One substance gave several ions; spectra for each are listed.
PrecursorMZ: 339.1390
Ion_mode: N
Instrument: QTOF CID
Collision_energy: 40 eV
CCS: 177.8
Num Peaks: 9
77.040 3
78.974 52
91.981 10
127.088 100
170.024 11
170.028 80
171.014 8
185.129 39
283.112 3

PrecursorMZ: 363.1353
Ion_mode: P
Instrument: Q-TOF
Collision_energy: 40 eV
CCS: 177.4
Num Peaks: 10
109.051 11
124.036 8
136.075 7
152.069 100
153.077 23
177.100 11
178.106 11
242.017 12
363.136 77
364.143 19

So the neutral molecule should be 340.1463 from 339.1390 as [M-H]-; 340.1461 from 363.1353 as [M+Na]+.
Formula	C16H24N2O4S
Fragments	from the [M-H]- precursor, 185.129 C9H17N2O2-; 170.028 C7H8NO2S-; 127.088 C6H11N2O-; 91.981 CH2NO2S-; 78.974 HNO2S-
Smiles	O=C(NCCCO)C1CCN(S(=O)(=O)Cc2ccccc2)CC1
